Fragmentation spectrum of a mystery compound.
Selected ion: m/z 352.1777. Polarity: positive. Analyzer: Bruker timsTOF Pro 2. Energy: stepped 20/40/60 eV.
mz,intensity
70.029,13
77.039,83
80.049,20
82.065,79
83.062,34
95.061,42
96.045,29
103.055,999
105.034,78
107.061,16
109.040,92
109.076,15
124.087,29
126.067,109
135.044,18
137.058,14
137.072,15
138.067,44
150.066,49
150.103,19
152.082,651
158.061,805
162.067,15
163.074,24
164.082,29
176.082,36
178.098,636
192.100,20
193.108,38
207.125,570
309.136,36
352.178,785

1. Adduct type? [M+H]+
2. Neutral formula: C19H21N5O2
3. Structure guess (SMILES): COc1ccnc(N2CCN(Cc3ncc(-c4ccccc4)o3)CC2)n1
